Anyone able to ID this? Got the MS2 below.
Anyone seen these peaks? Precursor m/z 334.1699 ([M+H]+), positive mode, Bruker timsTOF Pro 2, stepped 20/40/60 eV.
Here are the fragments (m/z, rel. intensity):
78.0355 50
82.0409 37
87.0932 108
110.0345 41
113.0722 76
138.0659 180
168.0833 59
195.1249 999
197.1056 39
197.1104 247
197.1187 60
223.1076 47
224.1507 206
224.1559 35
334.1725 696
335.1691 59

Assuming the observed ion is [M+H]+, M is 334.1699 - 1.0073 = 333.1626 Da.
Taking C16H23N5OS from the 32 candidates at 10 ppm (+0.9 ppm error, RDBE 8).
Major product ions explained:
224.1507 C10H18N5O+, loss of C6H6S
197.1104 C10H17N2S+, loss of C6H7N3O
195.1249 C9H15N4O+, loss of C7H9NS
138.0659 C6H8N3O+, loss of C10H16N2S
87.0932 C4H11N2+, loss of C12H13N3OS
The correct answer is 3-(1-ethyl-1H-pyrazol-4-yl)-1-(2-{4H,5H,6H,7H-thieno[3,2-c]pyridin-5-yl}propyl)urea, C16H23N5OS, SMILES CCn1cc(NC(=O)NCC(C)N2CCc3sccc3C2)cn1.
